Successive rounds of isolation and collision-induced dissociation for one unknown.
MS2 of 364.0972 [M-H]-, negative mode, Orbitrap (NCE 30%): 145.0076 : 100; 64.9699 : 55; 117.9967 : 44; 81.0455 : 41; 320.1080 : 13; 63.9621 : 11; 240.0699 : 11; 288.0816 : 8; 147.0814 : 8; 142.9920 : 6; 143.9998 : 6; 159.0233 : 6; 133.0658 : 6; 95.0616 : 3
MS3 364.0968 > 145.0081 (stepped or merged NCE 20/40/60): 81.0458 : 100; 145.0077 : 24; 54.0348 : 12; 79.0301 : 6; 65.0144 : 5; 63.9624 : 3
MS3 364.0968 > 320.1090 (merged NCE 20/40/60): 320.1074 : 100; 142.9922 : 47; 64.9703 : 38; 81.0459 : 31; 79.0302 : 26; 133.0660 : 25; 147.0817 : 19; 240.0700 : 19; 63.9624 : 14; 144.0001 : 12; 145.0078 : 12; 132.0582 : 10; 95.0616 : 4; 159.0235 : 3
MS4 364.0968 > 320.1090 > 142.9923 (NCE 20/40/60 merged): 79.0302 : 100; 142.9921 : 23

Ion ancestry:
C16H18N3O5S- -(C12H13NO3)-> C4H5N2O2S-
C16H18N3O5S- -(CO2)-> C15H18N3O3S- -(C11H15NO)-> C4H3N2O2S-
Question: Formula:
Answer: C16H19N3O5S
Question: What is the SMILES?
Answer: COc1cccc(C2CCCN2S(=O)(=O)c2cnn(CC(=O)O)c2)c1
